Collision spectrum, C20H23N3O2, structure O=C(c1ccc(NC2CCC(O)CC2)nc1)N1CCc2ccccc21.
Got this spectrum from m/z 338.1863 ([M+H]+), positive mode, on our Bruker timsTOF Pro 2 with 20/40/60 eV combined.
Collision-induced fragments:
338.1870	100	C20H24N3O2+
240.1135	64	C14H14N3O+
223.0876	4	C14H11N2O+
123.0559	31	C6H7N2O+
121.0404	45	C6H5N2O+
118.0659	3	C8H8N+
106.0294	7	C6H4NO+
94.0529	4	C5H6N2+
93.0453	6	C5H5N2+
81.0701	18	C6H9+
79.0545	10	C6H7+
78.0342	5	C5H4N+
Collision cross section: 192.5
